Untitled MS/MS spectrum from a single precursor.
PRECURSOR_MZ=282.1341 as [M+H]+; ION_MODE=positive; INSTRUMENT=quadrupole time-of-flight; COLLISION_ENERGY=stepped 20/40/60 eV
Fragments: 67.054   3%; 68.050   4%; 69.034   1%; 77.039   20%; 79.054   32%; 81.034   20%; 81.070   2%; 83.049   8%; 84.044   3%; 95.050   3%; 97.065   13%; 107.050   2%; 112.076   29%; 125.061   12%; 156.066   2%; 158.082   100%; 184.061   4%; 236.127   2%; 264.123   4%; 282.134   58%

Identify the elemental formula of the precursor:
C14H20NO5+
Major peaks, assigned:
158.082 C7H12NO3+; 125.061 C7H9O2+; 112.076 C6H10NO+; 97.065 C6H9O+; 83.049 C5H7O+; 81.034 C5H5O+; 79.054 C6H7+; 77.039 C6H5+
Anyone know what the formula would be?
C14H19NO5
Ring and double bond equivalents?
6
Q: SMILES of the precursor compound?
O=C(C1CC2CCC1O2)N1CC2CCOC2(C(=O)O)C1
